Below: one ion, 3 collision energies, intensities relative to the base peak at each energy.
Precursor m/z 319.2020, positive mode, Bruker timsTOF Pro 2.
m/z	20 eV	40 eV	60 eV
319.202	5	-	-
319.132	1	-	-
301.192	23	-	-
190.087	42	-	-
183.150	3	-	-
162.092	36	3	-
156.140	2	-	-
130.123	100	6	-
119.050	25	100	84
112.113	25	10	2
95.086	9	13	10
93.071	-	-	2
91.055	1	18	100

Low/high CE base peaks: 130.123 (C7H16NO+) / 91.055 (C7H7+).
1. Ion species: [M+H]+
2. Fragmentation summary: 301.192 C18H25N2O2+; 190.087 C11H12NO2+; 162.092 C10H12NO+; 130.123 C7H16NO+; 119.050 C8H7O+; 112.113 C7H14N+; 95.086 C7H11+; 91.055 C7H7+
3. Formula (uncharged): C18H26N2O3
4. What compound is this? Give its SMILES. Cc1cccc(C(=O)NC(C)C(=O)NCC2CCCCC2O)c1
